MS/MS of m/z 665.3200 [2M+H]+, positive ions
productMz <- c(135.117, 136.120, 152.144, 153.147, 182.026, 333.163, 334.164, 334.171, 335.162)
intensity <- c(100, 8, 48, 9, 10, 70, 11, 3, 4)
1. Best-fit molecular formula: C18H24N2O2S
2. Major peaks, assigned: 333.163 C18H25N2O2S+; 152.144 C10H18N+; 135.117 C10H15+
3. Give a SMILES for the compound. c1(C)ccc(C(=O)NCC(=O)NC23CC4CC(CC(C4)C2)C3)s1
4. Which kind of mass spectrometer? Bruker timsTOF Pro 2
5. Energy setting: 40 eV
6. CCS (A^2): 260.9
